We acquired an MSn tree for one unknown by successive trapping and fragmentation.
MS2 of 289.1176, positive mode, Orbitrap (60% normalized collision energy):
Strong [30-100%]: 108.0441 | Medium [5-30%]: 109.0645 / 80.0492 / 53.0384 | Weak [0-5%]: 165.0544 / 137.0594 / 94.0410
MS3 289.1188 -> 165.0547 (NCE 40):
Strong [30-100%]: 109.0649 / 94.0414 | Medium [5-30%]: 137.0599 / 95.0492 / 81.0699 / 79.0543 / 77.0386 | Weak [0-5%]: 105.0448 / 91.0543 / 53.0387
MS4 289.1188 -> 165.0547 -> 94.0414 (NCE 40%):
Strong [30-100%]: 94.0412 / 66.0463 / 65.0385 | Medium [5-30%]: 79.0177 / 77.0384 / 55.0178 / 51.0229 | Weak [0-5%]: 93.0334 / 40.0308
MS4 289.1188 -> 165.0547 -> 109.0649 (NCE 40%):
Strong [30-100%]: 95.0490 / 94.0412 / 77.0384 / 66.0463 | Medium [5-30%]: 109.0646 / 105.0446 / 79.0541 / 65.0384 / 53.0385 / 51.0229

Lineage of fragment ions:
C15H17N2O4+ -(C6H8N2O)-> C9H9O3+ -(C3H3O2)-> C6H6O+
C15H17N2O4+ -(C6H8N2O)-> C9H9O3+ -(C2O2)-> C7H9O+
Q: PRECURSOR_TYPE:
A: [M+H]+
Q: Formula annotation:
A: C15H16N2O4
Q: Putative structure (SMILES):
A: COc1ccc(C(NC(=O)c2c[nH]cc2C)C(=O)O)cc1
